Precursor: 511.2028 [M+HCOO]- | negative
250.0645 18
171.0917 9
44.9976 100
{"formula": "C25H30N4O3S", "smiles": "Cc1nn(-c2ccccc2)c(C)c1S(=O)(=O)N1CCC(C(=O)NCCc2ccccc2)CC1", "instrument": "Orbitrap ID-X", "collision_energy": "60% (normalized)"}
